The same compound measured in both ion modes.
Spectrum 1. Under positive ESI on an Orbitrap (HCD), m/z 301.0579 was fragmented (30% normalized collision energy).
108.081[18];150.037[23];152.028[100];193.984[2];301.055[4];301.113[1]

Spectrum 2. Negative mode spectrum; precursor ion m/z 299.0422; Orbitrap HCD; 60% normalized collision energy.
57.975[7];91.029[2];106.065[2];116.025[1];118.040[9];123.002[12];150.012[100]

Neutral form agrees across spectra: 300.0506 from 301.0579 as [M+H]+; 300.0495 from 299.0422 as [M-H]-.
Empirical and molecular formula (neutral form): C14H12N4S2. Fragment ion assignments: from the [M+H]+ precursor, 152.028 C6H6N3S+, 150.037 C8H8NS+, 108.081 C7H10N+. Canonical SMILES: c1cc(NC(=S)Nc2ccc3nsnc3c2)ccc1C.
